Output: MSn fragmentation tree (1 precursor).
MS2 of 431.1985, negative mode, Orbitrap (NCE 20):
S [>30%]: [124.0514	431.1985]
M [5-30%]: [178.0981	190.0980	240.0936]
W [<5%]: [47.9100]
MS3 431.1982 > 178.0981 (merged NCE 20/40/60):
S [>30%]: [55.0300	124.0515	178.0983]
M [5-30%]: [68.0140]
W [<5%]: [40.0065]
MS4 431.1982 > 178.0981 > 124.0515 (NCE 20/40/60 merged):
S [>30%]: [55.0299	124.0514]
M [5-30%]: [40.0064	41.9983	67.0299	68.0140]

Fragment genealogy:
C24H24FN6O- -(C15H12FN3)-> C9H12N3O- -(C4H6)-> C5H6N3O-
Determine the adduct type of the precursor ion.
[M-H]-
Proposed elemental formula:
C24H25FN6O
Predicted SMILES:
CN(c1nccc(=O)[nH]1)C1CCN(c2nc3ccccc3n2Cc2ccc(F)cc2)CC1
Molecule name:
Mizolastine
